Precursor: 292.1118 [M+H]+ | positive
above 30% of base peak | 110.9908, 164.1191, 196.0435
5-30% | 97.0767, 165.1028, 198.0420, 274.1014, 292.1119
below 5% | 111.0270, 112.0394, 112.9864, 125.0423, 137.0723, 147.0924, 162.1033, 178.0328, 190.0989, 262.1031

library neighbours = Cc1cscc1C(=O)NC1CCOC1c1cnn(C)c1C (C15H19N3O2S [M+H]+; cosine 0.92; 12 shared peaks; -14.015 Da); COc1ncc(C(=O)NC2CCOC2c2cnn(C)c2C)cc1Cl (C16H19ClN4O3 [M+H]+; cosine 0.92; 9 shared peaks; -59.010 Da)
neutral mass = 291.1041
formula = C14H17N3O2S
smiles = Cc1c(C2OCCC2NC(=O)c2ccsc2)cnn1C
instrument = Bruker timsTOF Pro 2
collision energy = 20 eV
ccs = 169.8
